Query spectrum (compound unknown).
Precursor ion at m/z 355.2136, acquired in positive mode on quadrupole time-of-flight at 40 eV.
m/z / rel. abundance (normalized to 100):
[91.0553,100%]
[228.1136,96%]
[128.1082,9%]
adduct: [M+H]+
precursor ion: C20H27N4O2+
fragments: 228.1136 C13H14N3O+, 128.1082 C7H14NO+, 91.0553 C7H7+
formula: C20H26N4O2
rdbe: 10
smiles: N1(C(=O)NCCc2nccn2Cc2ccccc2)C2CCC1CC(O)C2
